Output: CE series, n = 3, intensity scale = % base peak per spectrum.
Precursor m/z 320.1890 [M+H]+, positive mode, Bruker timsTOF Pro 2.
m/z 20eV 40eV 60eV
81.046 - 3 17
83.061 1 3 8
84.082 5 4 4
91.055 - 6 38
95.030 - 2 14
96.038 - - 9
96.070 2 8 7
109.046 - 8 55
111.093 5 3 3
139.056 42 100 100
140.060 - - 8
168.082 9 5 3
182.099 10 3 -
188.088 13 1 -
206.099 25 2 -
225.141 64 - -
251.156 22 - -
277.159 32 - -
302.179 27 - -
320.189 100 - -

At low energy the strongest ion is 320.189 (C16H23FN5O+), but at high energy 139.056 (C8H8FO+) outgrows it.
{"formula": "C16H22FN5O", "smiles": "N(C)(C)C1CN(Cc2cc(CO)ccc2F)CC1n1ccnn1"}
